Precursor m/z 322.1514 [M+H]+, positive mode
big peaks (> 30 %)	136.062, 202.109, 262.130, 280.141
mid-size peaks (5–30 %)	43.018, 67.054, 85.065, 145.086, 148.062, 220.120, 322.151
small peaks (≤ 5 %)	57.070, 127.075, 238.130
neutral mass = 321.1437
formula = C14H19N5O4
precursor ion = C14H20N5O4+
smiles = CC(=O)OCC(CCn1cnc2cnc(N)nc21)COC(C)=O
name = famciclovir
instrument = Orbitrap ID-X
collision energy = NCE 30
